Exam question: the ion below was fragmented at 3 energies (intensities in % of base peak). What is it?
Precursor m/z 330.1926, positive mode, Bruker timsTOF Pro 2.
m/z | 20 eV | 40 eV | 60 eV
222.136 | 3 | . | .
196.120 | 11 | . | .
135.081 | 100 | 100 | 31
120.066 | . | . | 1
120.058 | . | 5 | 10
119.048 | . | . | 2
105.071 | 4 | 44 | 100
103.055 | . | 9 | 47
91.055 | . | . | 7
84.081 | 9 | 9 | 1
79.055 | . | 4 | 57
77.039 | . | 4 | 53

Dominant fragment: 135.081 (C9H11O+) at low energy, 105.071 (C8H9+) at high energy.
adduct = [M+H]+
fragments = 196.120 C8H14N5O+; 135.081 C9H11O+; 105.071 C8H9+; 103.055 C8H7+; 79.055 C6H7+; 77.039 C6H5+
formula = C17H23N5O2
smiles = COc1ccccc1C(C)NC(=O)c1cn(C2CCNCC2)nn1
